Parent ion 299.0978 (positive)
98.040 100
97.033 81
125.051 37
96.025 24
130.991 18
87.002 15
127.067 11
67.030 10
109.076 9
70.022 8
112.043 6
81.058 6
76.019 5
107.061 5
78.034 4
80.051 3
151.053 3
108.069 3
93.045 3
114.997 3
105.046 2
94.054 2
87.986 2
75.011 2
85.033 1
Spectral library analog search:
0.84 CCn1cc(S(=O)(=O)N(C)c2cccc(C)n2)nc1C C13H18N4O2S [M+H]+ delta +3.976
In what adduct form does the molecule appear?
[M+H]+
What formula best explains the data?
C12H15FN4O2S
Structure, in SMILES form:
CC(C)n1cnc(S(=O)(=O)N(C)c2ncccc2F)c1
Library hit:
N-(3-fluoropyridin-2-yl)-N-methyl-1-(propan-2-yl)-1H-imidazole-4-sulfonamide
Instrument:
Bruker timsTOF Pro 2
CE:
60 eV
Collision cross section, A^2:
163.6
